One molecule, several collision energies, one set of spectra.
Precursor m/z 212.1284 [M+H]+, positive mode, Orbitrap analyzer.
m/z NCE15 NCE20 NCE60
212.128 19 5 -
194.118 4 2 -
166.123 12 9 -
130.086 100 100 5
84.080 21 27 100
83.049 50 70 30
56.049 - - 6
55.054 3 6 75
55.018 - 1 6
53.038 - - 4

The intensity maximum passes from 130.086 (C6H12NO2+) at low energy to 84.080 (C5H10N+) at high energy.
{"fragments": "166.123 C10H16NO+, 130.086 C6H12NO2+, 84.080 C5H10N+, 83.049 C5H7O+, 55.054 C4H7+", "formula": "C11H17NO3", "name": "1-(2-methylcyclopropanecarbonyl)piperidine-2-carboxylic acid", "smiles": "CC1CC1C(=O)N1CCCCC1C(=O)O"}
